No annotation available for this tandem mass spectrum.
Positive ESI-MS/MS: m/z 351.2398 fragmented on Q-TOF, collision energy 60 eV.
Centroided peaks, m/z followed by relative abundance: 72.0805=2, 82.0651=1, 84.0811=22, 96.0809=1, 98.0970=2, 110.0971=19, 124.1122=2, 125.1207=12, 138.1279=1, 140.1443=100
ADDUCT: [M+H]+
PRECURSOR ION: C18H31N4O3+
FRAGMENTS: 140.1443 C9H18N+, 125.1207 C8H15N+, 110.0971 C7H12N+, 84.0811 C5H10N+
DIAGNOSTIC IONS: 84.0811 = tetrahydropyridinium (piperidine type)
FORMULA: C18H30N4O3
RDBE: 6
GROUPS: amide, methoxy, tertiary amine, piperidine, pyrrolidine
SMILES: COC1CC(c2nnc(C)o2)N(C(=O)C(C(C)C)N2CCCCC2)C1
